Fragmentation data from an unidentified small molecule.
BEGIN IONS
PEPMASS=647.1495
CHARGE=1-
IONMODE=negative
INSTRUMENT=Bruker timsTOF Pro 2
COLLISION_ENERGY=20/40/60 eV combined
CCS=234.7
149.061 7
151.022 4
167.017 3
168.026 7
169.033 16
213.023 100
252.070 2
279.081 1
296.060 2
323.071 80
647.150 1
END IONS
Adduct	[2M-H]-
Formula	C14H16N2O5S
Rdbe	8
Smiles	O=S(=O)(Nc1cnoc1CC)c1ccc(CC)c(C(=O)O)c1
